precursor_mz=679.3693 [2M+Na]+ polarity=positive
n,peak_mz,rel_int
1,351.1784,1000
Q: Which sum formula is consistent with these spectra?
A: C18H24N4O2
Q: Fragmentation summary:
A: 351.1784 C18H24N4NaO2+
Q: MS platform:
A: Bruker timsTOF Pro 2
Q: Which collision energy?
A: 20/40/60 eV combined
Q: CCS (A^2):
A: 248.9
